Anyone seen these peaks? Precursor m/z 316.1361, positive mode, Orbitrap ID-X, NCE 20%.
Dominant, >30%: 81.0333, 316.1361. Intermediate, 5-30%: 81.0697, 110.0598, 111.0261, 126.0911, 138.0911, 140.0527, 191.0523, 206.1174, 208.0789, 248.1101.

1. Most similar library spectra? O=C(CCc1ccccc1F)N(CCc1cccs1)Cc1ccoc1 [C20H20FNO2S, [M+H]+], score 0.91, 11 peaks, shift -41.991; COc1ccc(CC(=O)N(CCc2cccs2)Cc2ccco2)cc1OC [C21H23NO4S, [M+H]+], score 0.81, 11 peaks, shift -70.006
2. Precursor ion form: [M+H]+
3. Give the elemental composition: C18H21NO2S
4. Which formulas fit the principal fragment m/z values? 206.1174 C12H16NO2+; 110.0598 C6H8NO+; 81.0333 C5H5O+
5. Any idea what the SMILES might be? C1CC=CCC1C(=O)N(CCc1cccs1)Cc1ccoc1
